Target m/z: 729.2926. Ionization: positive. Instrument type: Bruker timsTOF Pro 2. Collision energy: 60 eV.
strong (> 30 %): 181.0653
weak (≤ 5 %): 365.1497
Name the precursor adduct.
[2M+H]+
Molecular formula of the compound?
C21H20N2O4
Give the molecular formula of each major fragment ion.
365.1497 C21H21N2O4+; 181.0653 C13H9O+
Canonical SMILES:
O=C(C1c2ccccc2Oc2ccccc21)N1CC2(CC(O)CNC2=O)C1
